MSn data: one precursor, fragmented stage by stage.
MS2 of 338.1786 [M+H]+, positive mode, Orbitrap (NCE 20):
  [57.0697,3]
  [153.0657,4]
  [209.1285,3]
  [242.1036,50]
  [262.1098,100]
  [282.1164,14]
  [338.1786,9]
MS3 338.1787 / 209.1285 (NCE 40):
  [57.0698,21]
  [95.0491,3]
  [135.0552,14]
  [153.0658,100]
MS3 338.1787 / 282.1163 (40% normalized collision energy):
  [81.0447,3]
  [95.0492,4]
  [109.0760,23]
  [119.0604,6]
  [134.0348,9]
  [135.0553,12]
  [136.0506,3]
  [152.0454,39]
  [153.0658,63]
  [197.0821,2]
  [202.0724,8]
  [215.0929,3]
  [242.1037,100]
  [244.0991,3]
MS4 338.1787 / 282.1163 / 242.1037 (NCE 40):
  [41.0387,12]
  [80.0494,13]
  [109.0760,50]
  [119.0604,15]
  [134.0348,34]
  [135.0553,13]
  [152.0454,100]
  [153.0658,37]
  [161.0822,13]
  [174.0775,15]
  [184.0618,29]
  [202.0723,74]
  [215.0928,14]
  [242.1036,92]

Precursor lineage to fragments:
C16H22F2N5O+, minus C4H8 gives C12H14F2N5O+, minus F2H2 gives C12H12N5O+
So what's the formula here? C16H21F2N5O. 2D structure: Cc1[nH]nc(C(F)F)c1NC(=O)c1cc(C2CC2)n(C(C)(C)C)n1.
